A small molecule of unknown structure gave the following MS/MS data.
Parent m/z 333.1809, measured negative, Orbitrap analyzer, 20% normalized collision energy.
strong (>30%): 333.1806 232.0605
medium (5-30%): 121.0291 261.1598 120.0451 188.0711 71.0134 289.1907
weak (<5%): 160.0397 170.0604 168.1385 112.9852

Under [M-H]-, neutral M equals 333.1809 + 1.0073 = 334.1882 Da.
We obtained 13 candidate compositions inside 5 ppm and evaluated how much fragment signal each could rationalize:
C12H27N6O3P -0.1 ppm, 52%
C11H23FN8O3 +1.4 ppm, 52%
C18H26N2O4 -3.2 ppm, 98%
C16H25F3N2O2 +4.1 ppm, 42%
C14H22N8O2 +4.8 ppm, 54%
Under C18H26N2O4, m/z 232.0605 reads as C12H10NO4-; under C14H22N8O2 it has no valid formula.
Best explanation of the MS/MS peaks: C18H26N2O4 (-3.2 ppm, RDBE 7).
So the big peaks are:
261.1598 C15H21N2O2-, loss of C3H4O2
232.0605 C12H10NO4-, loss of C6H15N
188.0711 C11H10NO2-, loss of C7H15NO2
120.0451 C7H6NO-, loss of C11H19NO3
71.0134 C3H3O2-, loss of C15H22N2O2
Which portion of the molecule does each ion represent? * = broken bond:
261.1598 *C(NC(=O)c1ccccc1)C(=O)N(CCC)CCC
232.0605 *C(=O)C(CCC(=O)O)NC(=O)c1ccccc1
120.0451 *NC(=O)c1ccccc1
71.0134 *CCC(=O)O
Conclusion: proglumide, C18H26N2O4, CCCN(CCC)C(=O)C(CCC(=O)O)NC(=O)c1ccccc1.
Chemical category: Amino acids, peptides, and analogues
